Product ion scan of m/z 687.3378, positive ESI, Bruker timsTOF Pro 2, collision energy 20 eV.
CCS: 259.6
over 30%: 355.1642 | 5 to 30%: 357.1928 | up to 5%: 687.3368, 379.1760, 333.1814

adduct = [2M+Na]+
formula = C18H24N2O4
